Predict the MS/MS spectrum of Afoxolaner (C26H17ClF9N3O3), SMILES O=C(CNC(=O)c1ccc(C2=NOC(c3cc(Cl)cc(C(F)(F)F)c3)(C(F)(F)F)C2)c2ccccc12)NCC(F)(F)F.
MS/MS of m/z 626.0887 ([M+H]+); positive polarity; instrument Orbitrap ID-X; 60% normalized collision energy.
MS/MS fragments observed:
138.0457 18
139.0533 3
140.0487 8
166.0643 21
168.0437 4
170.0353 3
186.0542 10
196.0383 100
